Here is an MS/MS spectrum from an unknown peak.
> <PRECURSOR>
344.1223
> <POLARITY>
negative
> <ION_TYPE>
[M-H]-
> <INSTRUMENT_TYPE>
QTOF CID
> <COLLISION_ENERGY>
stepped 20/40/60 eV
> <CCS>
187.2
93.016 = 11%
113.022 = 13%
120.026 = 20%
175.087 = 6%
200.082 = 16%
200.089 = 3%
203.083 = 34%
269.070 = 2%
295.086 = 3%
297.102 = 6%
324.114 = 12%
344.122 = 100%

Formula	C18H17F2N3O2
Rdbe	11
Smiles	CN1CCC(=O)Nc2cc(C(=O)NCc3cc(F)ccc3F)ccc21
